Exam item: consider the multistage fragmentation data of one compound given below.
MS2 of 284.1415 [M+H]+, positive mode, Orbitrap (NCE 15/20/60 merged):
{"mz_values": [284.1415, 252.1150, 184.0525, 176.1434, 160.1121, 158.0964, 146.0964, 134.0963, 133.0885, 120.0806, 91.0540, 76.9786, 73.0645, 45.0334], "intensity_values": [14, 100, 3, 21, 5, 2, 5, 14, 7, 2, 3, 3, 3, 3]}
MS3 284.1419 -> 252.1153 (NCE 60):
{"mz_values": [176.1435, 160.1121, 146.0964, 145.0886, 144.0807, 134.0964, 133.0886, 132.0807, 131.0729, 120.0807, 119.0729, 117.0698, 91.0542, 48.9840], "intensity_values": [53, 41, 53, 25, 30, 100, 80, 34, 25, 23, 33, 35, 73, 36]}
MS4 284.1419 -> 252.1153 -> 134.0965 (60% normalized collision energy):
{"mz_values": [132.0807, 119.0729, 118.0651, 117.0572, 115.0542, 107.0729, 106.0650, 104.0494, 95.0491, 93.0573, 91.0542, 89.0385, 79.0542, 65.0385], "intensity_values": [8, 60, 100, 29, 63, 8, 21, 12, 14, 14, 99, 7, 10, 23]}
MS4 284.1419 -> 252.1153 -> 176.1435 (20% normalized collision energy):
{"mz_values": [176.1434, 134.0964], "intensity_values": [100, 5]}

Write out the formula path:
C15H23ClNO2+ -(CH4O)-> C14H19ClNO+ -(C5H7ClO)-> C9H12N+
C15H23ClNO2+ -(CH4O)-> C14H19ClNO+ -(C2HClO)-> C12H18N+
1. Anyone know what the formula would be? C15H22ClNO2
2. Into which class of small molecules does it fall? Anilides
3. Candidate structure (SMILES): CCc1cccc(C)c1N(C(=O)CCl)C(C)COC
4. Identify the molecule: Metolachlor
